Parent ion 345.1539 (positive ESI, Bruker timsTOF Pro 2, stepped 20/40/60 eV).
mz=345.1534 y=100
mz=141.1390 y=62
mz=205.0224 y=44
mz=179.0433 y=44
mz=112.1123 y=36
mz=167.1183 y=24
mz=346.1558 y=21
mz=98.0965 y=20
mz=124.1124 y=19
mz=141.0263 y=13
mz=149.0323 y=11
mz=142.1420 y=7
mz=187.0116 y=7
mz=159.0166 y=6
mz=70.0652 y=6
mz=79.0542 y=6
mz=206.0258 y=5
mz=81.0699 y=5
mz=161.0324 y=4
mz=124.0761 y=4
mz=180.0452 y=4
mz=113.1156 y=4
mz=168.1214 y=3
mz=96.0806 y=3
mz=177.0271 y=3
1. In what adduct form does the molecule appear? [M+H]+
2. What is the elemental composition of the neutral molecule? C15H19F3N4O2
3. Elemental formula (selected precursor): C15H20F3N4O2+
4. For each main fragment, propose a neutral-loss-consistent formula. 205.0224 C7H4F3N2O2+, 179.0433 C6H6F3N2O+, 141.1390 C8H17N2+
5. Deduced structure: CN1CCC2(CC1)CCN2C(=O)Nc1cc(C(F)(F)F)c[nH]c1=O
6. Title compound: 7-methyl-N-[2-oxo-5-(trifluoromethyl)-1,2-dihydropyridin-3-yl]-1,7-diazaspiro[3.5]nonane-1-carboxamide
